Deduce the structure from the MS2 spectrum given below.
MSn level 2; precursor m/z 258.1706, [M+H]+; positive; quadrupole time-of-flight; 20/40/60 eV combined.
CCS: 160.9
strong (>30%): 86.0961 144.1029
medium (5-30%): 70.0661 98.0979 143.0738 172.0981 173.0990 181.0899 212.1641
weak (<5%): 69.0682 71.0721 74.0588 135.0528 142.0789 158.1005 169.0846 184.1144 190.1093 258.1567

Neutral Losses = CH2O2 (formic acid (or H2O + CO)) to 212.1641
Formula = C13H23NO4
Groups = carboxylic acid, amide
Name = (2S)-2-[2-(cyclopentyloxy)acetamido]-3,3-dimethylbutanoic acid
Smiles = O(CC(=O)NC(C(=O)O)C(C)(C)C)C1CCCC1
